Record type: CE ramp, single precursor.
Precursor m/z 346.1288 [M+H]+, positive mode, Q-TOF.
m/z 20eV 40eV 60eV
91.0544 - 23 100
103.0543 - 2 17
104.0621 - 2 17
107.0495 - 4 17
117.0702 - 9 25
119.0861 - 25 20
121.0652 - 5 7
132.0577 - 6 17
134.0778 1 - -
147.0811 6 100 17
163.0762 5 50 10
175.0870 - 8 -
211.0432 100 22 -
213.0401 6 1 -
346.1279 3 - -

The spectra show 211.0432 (C10H11O3S+) as the strongest signal at low energy, with 91.0544 (C7H7+) taking its place at high energy.
- Fragment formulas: 211.0432 C10H11O3S+, 117.0702 C9H9+, 107.0495 C7H7O+, 104.0621 C8H8+, 103.0543 C8H7+, 91.0544 C7H7+
- State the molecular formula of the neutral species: C16H21F2NO3S
- Enter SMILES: CC1(C)Cc2cc(S(=O)(=O)NC3CCCC(F)(F)C3)ccc2O1
